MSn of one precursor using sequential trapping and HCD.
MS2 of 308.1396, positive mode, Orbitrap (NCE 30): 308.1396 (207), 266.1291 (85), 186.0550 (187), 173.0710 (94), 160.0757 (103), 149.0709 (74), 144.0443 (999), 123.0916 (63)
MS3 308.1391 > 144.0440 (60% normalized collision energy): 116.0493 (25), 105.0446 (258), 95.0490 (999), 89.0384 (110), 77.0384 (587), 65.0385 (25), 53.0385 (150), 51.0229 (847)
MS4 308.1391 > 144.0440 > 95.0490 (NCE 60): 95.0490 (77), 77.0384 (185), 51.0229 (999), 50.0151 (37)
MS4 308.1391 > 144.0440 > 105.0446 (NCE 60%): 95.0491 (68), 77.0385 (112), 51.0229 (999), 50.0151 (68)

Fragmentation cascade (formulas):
C18H18N3O2+ -(C9H12N2O)-> C9H6NO+
1. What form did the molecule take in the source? [M+H]+
2. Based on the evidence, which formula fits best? C18H17N3O2
3. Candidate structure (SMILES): Cc1cc(C)nc(NC(=O)c2c(-c3ccccc3)noc2C)c1
